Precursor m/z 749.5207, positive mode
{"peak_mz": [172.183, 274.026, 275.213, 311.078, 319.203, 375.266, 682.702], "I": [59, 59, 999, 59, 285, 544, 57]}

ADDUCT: [2M+H]+
FORMULA: C22H34N2O3
SMILES: CCC(CC)C(=O)N1CC(CNC(=O)OC(C)(C)C)C(c2ccccc2)C1
INSTRUMENT: Bruker timsTOF Pro 2
COLLISION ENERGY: 20/40/60 eV combined
CCS: 278.6
